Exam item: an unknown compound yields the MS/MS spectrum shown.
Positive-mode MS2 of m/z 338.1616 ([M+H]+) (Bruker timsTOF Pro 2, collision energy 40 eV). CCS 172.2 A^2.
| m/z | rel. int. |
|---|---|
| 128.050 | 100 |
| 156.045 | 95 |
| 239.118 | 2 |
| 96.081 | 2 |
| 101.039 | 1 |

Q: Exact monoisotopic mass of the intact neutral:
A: 337.1539
Q: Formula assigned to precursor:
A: C18H20N5O2+
Q: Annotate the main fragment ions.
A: 156.045 C10H6NO+, 128.050 C9H6N+
Q: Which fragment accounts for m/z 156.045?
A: C10H6NO+
Q: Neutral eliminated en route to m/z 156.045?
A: C8H14N4O
Q: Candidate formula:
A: C18H19N5O2
Q: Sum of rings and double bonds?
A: 12
Q: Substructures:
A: amide; alcohol; benzene ring; pyridine; piperidine
Q: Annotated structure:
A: O=C(c1cncc2ccccc12)N1CCCC(O)(Cn2ccnn2)C1
